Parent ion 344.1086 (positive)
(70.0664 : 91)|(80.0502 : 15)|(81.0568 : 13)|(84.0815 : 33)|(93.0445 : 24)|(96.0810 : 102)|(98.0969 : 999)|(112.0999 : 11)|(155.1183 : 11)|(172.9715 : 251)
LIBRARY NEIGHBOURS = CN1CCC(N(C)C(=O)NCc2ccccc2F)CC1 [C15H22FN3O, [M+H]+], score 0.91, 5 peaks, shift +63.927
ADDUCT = [M+H]+
FORMULA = C13H22BrN5O
DIAGNOSTIC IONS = 70.0664 = pyrrolinium (proline/pyrrolidine immonium)
SMILES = O=C(NCc1nn(C)cc1Br)N(C)CC1CCCN1C
INSTRUMENT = Bruker timsTOF Pro 2
COLLISION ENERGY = 60 eV
CCS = 172.1
